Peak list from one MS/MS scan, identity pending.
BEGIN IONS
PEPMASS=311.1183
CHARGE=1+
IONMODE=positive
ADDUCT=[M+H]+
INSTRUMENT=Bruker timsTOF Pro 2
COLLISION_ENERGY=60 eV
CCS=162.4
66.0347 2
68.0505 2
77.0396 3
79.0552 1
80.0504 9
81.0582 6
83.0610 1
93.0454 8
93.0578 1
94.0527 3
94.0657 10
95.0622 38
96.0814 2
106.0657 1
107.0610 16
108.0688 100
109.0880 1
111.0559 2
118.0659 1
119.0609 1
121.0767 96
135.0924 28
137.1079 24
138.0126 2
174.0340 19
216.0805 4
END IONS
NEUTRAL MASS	310.1100
PRECURSOR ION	C13H19N4O3S+
FRAGMENTS	137.1079 C8H13N2+; 135.0924 C8H11N2+; 121.0767 C7H9N2+; 108.0688 C6H8N2+; 107.0610 C6H7N2+
FORMULA	C13H18N4O3S
RDBE	7
GROUPS	sulfonamide; pyrazole
SMILES	Cc1oncc1CNS(=O)(=O)c1c2c(nn1C)CCCC2
